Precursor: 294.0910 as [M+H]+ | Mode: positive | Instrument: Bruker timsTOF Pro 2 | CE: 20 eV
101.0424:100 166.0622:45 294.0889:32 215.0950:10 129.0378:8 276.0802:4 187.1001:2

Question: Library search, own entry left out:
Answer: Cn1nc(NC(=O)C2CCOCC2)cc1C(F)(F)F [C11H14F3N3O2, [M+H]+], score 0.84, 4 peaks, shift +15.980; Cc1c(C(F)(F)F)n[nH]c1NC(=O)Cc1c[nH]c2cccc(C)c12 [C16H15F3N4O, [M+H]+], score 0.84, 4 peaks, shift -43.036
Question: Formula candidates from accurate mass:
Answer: C13H15N3O3S (+1.1 ppm), C12H20ClNO3S (-5.2 ppm), C9H14F2N5O2P (-5.4 ppm); 44 CHNOPSFCl formulas within 10 ppm
Question: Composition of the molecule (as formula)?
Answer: C13H15N3O3S
Question: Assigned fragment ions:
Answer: 276.0802 C13H14N3O2S+; 166.0622 C7H8N3O2+; 129.0378 C6H9OS+; 101.0424 C5H9S+
Question: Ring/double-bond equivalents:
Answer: 8
Question: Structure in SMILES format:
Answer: C(=O)(NCc1noc(-c2ccco2)n1)C1CCCSC1
